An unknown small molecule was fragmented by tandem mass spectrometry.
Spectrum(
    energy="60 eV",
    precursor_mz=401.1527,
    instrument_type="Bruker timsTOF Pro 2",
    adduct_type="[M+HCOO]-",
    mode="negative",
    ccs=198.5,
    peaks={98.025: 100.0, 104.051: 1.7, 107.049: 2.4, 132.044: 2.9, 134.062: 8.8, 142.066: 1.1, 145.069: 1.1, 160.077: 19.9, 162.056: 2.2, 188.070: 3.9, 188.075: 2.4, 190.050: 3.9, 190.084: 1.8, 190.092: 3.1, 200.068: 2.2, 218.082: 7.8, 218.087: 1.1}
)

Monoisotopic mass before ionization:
356.1536
What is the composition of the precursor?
C21H22FN2O5-
Main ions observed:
218.082 C12H12NO3-, 160.077 C10H10NO-, 98.025 C4H4NO2-
Can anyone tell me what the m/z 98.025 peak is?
C4H4NO2-
Neutral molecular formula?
C20H21FN2O3
Equivalents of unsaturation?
11
Proposed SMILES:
Cc1ccc(N2CC(C(=O)NCc3cccc(CO)c3)CC2=O)c(F)c1
